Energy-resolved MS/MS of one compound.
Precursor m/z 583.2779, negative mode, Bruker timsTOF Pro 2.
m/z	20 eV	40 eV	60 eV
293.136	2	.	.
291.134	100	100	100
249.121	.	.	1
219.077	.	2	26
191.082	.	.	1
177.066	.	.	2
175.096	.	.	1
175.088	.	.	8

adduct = [2M-H]-
fragments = 291.134 C15H19N2O4-; 219.077 C11H11N2O3-
formula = C15H20N2O4
smiles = O=C(c1cc(O)cc(O)n1)N1CCCC(OCC2CC2)C1
